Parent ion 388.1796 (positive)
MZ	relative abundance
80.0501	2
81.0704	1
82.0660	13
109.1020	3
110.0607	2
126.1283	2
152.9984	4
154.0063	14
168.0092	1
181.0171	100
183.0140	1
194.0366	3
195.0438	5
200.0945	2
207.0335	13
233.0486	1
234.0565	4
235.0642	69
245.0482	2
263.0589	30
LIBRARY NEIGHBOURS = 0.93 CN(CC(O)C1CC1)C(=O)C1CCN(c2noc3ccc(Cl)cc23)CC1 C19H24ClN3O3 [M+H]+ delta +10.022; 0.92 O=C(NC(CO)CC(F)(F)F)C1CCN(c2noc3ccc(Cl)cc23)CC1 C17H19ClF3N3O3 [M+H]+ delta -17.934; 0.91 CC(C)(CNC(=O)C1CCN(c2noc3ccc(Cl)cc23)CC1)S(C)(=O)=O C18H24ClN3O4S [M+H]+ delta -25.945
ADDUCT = [M+H]+
FORMULA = C21H26ClN3O2
GROUPS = amide, benzene ring, piperidine, aryl chloride
SMILES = O=C(NCC(C1CC1)C1CC1)C1CCN(c2noc3ccc(Cl)cc23)CC1
INSTRUMENT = Bruker timsTOF Pro 2
COLLISION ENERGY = 40 eV
CCS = 197.6
